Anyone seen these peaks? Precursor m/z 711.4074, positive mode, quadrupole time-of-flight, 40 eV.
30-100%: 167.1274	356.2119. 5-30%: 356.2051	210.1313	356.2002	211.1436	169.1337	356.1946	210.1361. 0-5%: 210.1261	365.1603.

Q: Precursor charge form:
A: [2M+H]+
Q: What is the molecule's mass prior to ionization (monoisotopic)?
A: 355.2008
Q: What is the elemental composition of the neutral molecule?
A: C19H25N5O2
Q: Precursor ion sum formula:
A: C38H51N10O4+
Q: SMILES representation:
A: CN(Cc1nnc(C2CC2)n1C)C(=O)NC1CCCOc2ccccc21
